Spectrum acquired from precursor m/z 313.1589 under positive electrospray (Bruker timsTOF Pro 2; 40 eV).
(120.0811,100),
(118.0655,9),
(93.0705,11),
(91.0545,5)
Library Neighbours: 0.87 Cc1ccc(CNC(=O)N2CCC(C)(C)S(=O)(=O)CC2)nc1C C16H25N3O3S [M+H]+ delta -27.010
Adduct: [M+H]+
Candidate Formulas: C12H25FN2O4S (-0.9 ppm), C15H24N2O3S (+2.8 ppm), C13H21FN6S (-5.2 ppm); 34 CHNOPSFCl formulas within 10 ppm
Formula: C15H24N2O3S
Diagnostic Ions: 91.0545 = benzyl/tropylium
Groups: amide, sulfonamide, benzene ring
Name: 2-methyl-N-[(2-{[(propan-2-yl)sulfamoyl]methyl}phenyl)methyl]propanamide
Smiles: CC(C)NS(=O)(=O)Cc1ccccc1CNC(=O)C(C)C
